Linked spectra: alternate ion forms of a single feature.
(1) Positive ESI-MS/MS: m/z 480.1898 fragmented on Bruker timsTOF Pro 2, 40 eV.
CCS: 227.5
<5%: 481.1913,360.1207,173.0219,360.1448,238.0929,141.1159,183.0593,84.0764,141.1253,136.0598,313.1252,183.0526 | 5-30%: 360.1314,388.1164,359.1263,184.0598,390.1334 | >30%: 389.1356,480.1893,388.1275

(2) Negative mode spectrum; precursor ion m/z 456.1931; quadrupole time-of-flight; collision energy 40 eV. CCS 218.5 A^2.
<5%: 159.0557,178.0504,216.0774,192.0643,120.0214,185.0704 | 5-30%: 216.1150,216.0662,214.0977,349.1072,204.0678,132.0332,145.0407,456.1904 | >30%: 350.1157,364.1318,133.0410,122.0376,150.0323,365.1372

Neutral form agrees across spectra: 457.2006 from 480.1898 as [M+Na]+, 457.2004 from 456.1931 as [M-H]-.
Formula: C27H27N3O4
Fragments: from the [M+Na]+ precursor, 389.1356 C20H20N3NaO4+, 388.1275 C20H19N3NaO4+, 360.1314 C19H19N3NaO3+, 238.0929 C12H13N3NaO+, 173.0219 C8H6NaO3+
Smiles: COc1cc(C(=O)N2CCC(n3c(=O)[nH]c4ccccc43)CC2)ccc1OCc1ccccc1
